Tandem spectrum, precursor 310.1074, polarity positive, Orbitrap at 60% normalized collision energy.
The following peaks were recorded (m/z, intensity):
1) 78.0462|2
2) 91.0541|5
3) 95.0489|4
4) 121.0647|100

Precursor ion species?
[M+H]+
How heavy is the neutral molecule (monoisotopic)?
309.1001
Empirical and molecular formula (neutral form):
C18H15NO4
What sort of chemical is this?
Quinolines and derivatives / 1-benzylquinolines
Compound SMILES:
COc1ccc(Cn2cc(C(=O)O)c(=O)c3ccccc32)cc1
Record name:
BQCA
